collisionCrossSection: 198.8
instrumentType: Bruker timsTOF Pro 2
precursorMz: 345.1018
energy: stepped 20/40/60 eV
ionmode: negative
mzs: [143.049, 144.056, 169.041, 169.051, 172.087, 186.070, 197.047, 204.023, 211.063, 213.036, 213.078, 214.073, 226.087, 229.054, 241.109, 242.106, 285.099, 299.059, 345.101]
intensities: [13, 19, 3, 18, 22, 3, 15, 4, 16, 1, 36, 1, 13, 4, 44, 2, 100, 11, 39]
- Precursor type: [M-H]-
- Suggest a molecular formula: C16H18N4O3S
- SMILES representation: CCOC(=O)C1CSCCN1C(=O)c1cccc(-c2ncn[nH]2)c1
